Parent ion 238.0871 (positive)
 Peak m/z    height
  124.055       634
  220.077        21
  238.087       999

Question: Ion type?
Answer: [M+H]+
Question: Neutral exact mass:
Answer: 237.0801
Question: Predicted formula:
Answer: C12H12FNO3
Question: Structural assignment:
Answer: O=C(O)C1CCC(=O)N(c2cccc(F)c2)C1
Question: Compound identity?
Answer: 1-(3-fluorophenyl)-6-oxopiperidine-3-carboxylic acid
Question: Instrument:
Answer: Orbitrap ID-X
Question: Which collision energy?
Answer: NCE 20%
